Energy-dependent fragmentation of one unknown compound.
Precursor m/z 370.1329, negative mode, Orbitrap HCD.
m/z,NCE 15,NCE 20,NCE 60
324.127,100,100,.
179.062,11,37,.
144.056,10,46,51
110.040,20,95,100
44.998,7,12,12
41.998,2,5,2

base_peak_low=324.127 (C17H15FN5O-); base_peak_high=110.040 (C6H5FN-)
Precursor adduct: [M+HCOO]-. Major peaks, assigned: 324.127 C17H15FN5O-, 110.040 C6H5FN-. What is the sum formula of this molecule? C17H16FN5O. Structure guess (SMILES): c1cc(F)ccc1NC(=O)NCCn1ccc(-c2ccccn2)n1.
